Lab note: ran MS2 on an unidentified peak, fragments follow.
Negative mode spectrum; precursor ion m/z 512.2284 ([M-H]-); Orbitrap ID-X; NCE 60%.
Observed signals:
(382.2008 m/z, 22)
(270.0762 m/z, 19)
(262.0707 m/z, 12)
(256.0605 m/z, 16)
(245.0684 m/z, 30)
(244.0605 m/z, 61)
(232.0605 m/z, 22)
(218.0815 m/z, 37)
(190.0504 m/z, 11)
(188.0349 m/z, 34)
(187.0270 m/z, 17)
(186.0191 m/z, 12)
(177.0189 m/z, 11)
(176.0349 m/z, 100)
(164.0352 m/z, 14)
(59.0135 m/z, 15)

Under [M-H]-, neutral M equals 512.2284 + 1.0073 = 513.2357 Da.
118 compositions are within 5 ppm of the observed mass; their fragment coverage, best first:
C26H37F2NO5S -0.7 ppm, 100%
C22H36N5O7P +0.9 ppm, 100%
C28H35NO8 -1.2 ppm, 100%
Coverage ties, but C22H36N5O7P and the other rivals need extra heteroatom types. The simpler C28H35NO8 is right (-1.2 ppm; RDBE 12).
Product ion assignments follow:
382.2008 C23H28NO4-, loss of C5H6O4
270.0762 C15H12NO4-, loss of C13H22O4
244.0605 C13H10NO4-, loss of C15H24O4
232.0605 C12H10NO4-, loss of C16H24O4
218.0815 C12H12NO3-, loss of C16H22O5
Interpreted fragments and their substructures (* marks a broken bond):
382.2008 *N1Cc2c(cc3c4c2OC2C4C(CCC2(C)O)C(C)(CCC=C(C)C)O3)C1=O
Name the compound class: Carboxylic acids and derivatives / Amino acids, peptides, and analogues
Spectrum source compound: CC(C)=CCCC1(C)Oc2cc3c(c4c2C2C(O4)C(C)(O)CCC21)CN(C(CCC(=O)O)C(=O)O)C3=O, C28H35NO8.
